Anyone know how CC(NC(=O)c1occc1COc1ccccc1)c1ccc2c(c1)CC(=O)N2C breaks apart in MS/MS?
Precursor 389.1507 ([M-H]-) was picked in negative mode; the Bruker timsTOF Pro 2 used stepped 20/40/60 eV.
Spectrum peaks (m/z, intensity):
+++ [> 30 %]: 93.035 [C6H5O-]; 172.077 [C11H10NO-]; 389.150 [C23H21N2O4-]
++ [5–30 %]: 157.053 [C10H7NO-]; 216.067 [C12H10NO3-]; 295.109 [C17H15N2O3-]
Ion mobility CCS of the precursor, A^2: 204.3
